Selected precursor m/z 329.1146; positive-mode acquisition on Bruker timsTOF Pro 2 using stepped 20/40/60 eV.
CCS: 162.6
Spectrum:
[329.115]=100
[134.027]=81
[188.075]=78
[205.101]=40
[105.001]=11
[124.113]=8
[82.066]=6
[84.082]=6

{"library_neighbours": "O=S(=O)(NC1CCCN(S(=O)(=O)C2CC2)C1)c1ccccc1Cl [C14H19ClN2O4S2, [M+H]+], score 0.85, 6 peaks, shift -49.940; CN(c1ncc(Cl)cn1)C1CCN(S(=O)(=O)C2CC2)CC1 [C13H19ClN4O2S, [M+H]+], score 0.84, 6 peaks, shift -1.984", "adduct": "[M+H]+", "candidate_formulas": "C13H23F2O3PS (-0.1 ppm), C12H19F3N2O3S (+1.4 ppm), C18H20N2S2 (+1.6 ppm), C8H18F2N8S2 (+2.8 ppm), C17H19ClF2O2 (+9.6 ppm); 65 CHNOPSFCl formulas within 10 ppm", "formula": "C12H19F3N2O3S", "fragments": "205.101 C8H17N2O2S+; 134.027 C4H8NO2S+; 124.113 C8H14N+; 105.001 C3H5O2S+; 84.082 C5H10N+; 82.066 C5H8N+", "smiles": "O=C(CCC(F)(F)F)NC1CCN(S(=O)(=O)C2CC2)CC1"}
